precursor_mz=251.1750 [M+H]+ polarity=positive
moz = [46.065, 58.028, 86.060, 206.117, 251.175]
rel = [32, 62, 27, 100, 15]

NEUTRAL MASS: 250.1681
FORMULA: C14H22N2O2
CLASS: Phenoxy compounds
NAME: rivastigmine
SMILES: CCN(C)C(=O)Oc1cccc(C(C)N(C)C)c1
INSTRUMENT: Orbitrap ID-X
COLLISION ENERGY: merged NCE 15/20/60
